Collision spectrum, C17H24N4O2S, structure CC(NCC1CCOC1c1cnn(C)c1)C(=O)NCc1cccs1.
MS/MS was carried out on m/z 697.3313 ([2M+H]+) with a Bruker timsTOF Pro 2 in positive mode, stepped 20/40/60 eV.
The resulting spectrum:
m/z 97.0099 intensidad 0.554 = C5H5S+
m/z 135.0933 intensidad 0.050 = C8H11N2+
m/z 141.1160 intensidad 0.052
m/z 153.1009 intensidad 1.000 = C8H13N2O+
m/z 153.1046 intensidad 0.802
m/z 154.0973 intensidad 0.083 = C7H12N3O+
m/z 197.0750 intensidad 0.382 = C9H13N2OS+
m/z 198.0684 intensidad 0.034
